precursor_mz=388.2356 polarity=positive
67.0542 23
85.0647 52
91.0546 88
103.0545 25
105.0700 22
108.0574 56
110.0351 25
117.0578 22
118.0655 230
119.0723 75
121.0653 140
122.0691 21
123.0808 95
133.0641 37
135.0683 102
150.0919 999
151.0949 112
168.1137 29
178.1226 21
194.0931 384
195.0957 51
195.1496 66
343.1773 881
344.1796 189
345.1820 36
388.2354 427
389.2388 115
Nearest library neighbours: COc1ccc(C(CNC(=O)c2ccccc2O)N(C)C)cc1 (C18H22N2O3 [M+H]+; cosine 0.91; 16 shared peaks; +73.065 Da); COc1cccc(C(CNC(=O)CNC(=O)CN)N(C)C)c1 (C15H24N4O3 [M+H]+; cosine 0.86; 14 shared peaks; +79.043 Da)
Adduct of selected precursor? [M+H]+
Uncharged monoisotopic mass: 387.2270
Anyone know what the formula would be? C20H29N5O3
What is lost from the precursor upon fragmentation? C2H7N (dimethylamine or ethylamine) to 343.1773
Tentative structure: COc1cccc(C(CNC(=O)Nc2cnn(CC3CCCO3)c2)N(C)C)c1
Which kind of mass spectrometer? Bruker timsTOF Pro 2
Collision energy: stepped 20/40/60 eV
Collision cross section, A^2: 201.9
